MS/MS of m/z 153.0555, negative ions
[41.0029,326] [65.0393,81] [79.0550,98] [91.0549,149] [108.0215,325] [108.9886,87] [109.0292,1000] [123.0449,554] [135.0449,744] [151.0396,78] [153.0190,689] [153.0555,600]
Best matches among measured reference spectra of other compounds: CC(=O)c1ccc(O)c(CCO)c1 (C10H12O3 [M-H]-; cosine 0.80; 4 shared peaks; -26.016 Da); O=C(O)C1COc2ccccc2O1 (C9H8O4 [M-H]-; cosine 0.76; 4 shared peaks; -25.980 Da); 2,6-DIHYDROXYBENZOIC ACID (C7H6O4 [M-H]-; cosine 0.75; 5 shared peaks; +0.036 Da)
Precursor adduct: [M-H]-
Calc. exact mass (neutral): 154.0630
Formula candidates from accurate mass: C6H12F2S (0.0 ppm), C8H10O3 (-1.4 ppm), C3H11ClN4O (+4.1 ppm)
Candidate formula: C8H10O3
How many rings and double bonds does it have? 4
Which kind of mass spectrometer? Orbitrap ID-X
CE: merged NCE 20/30/60
